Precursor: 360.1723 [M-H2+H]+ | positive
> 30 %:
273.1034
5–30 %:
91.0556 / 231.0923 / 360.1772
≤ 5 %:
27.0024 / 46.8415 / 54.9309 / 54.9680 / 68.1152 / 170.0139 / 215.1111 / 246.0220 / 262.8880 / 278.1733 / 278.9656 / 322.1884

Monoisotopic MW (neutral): 361.1790. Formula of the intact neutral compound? C22H23N3O2. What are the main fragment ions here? 273.1034 C18H13N2O+, 231.0923 C16H11N2+, 91.0556 C7H7+. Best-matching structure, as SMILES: C1CN(C(=O)c2ccc(C)c(NCc3cnc4ccccc4c3)c2)CCO1. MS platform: Bruker timsTOF Pro 2. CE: 20/40/60 eV combined. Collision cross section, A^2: 203.6.
